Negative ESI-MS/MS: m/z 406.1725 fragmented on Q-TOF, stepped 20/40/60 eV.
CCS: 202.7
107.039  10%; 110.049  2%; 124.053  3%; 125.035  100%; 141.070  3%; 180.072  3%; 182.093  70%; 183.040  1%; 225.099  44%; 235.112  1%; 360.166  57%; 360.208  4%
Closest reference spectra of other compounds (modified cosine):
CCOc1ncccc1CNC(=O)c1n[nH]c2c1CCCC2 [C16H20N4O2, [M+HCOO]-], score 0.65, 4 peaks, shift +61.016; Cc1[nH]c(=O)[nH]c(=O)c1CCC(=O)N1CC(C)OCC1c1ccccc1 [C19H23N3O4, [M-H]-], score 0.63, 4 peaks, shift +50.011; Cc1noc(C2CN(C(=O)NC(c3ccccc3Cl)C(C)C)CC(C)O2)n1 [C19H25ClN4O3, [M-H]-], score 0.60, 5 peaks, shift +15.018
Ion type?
[M+HCOO]-
Enter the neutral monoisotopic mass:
361.1750
What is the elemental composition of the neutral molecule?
C17H23N5O4
Label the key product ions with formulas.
360.166 C17H22N5O4-; 225.099 C9H13N4O3-; 182.093 C8H12N3O2-; 125.035 C5H5N2O2-; 124.053 C5H6N3O-
What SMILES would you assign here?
COc1cc(CCNC(=O)N2CC(C)OC(c3nc(C)no3)C2)ccn1
